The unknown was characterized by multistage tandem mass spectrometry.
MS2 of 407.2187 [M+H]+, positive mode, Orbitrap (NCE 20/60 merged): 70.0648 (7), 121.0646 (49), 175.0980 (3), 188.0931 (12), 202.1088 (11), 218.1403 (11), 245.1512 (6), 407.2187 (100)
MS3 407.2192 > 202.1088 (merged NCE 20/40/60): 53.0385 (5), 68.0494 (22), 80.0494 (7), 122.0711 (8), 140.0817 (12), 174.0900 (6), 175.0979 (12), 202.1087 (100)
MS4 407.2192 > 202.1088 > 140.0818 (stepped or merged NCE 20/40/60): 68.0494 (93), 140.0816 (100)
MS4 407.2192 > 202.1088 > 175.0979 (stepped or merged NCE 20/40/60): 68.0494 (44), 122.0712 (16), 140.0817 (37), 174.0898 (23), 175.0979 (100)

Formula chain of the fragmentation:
C22H27N6O2+ -(C12H15NO2)-> C10H12N5+ -(CHN)-> C9H11N4+
Q: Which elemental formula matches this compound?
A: C22H26N6O2
Q: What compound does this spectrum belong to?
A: 1-(4-{3-CYCLOPROPYL-[1,2,4]TRIAZOLO[4,3-B]PYRIDAZIN-7-YL}PIPERAZIN-1-YL)-3-(4-METHOXYPHENYL)PROPAN-1-ONE
Q: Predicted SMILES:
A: COc1ccc(CCC(=O)N2CCN(c3cnn4c(C5CC5)nnc4c3)CC2)cc1
